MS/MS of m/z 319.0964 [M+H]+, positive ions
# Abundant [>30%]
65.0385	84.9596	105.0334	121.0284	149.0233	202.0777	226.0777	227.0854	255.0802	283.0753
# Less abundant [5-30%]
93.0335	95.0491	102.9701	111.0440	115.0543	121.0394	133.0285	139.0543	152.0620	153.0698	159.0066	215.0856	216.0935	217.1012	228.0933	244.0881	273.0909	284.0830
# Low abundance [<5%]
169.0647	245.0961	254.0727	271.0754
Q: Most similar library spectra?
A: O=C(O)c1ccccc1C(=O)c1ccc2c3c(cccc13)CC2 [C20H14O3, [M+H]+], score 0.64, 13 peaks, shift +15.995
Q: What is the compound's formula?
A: C20H14O4
Q: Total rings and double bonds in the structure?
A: 14
Q: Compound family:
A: Benzenoids > Benzene and substituted derivatives > Benzophenones
Q: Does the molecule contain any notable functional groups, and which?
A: carboxylic acid, ketone, phenol, benzene ring
Q: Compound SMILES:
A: c1(-c2cc(C(=O)c3ccccc3C(=O)O)ccc2O)ccccc1
Q: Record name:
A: Fendizoic acid
Q: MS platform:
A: Orbitrap ID-X
Q: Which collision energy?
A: 60% (normalized)
